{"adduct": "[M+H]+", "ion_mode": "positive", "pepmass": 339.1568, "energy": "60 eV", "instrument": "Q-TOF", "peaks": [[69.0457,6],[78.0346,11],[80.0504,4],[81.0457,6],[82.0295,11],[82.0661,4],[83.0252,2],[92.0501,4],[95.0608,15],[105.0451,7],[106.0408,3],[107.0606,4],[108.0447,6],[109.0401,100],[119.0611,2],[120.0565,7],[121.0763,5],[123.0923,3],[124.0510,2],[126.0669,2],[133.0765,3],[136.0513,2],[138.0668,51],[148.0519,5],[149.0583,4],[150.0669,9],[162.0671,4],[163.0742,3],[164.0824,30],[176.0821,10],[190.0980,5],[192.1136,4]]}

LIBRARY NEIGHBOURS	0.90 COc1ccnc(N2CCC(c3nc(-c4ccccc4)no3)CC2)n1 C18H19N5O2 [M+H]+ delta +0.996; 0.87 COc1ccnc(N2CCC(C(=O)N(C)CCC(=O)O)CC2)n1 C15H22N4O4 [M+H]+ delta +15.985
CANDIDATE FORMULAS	C17H18N6O2 (+1.2 ppm), C22H23FS (-2.7 ppm), C9H22F4N6OS (-4.9 ppm), C9H23ClN10S (-6.3 ppm), C25H19F (+7.2 ppm); 54 CHNOPSFCl formulas within 10 ppm
FORMULA	C17H18N6O2
FRAGMENTS	164.0824 C8H10N3O+; 138.0668 C6H8N3O+; 109.0401 C5H5N2O+
GROUPS	methoxy, pyridine, piperidine, pyrimidine
SMILES	COc1ccnc(N2CCC(c3nc(-c4ccccn4)no3)CC2)n1
